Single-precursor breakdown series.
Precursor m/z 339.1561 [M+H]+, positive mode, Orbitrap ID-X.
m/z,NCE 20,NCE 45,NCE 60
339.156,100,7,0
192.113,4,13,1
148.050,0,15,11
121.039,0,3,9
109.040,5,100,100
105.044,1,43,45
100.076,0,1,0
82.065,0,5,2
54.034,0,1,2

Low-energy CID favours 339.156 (C17H19N6O2+), whereas high-energy CID favours 109.040 (C5H5N2O+).
Fragments	192.113 C10H14N3O+; 148.050 C7H6N3O+; 109.040 C5H5N2O+; 105.044 C6H5N2+
Formula	C17H18N6O2
Smiles	Cn1nccc1C(=O)N1CCCCC1c1nc(-c2ccncc2)no1
Name	4-{5-[1-(1-METHYL-1H-PYRAZOLE-5-CARBONYL)PIPERIDIN-2-YL]-1,2,4-OXADIAZOL-3-YL}PYRIDINE
